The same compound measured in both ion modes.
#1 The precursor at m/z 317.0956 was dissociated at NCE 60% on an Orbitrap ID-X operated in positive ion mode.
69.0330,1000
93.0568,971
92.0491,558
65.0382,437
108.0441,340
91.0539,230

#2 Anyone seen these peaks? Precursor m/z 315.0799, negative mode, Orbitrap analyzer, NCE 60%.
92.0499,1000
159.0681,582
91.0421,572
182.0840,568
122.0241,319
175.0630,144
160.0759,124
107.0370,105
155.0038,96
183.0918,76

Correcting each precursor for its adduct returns 316.0883 from 317.0956 as [M+H]+, 316.0872 from 315.0799 as [M-H]-.
{"formula": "C16H16N2O3S", "fragments": "from the [M-H]- precursor, 160.0759 C10H10NO-, 159.0681 C10H9NO-, 155.0038 C6H5NO2S-, 92.0499 C6H6N-, 91.0421 C6H5N-", "smiles": "O=C(Nc1ccc(S(=O)(=O)Nc2ccccc2)cc1)C1CC1"}
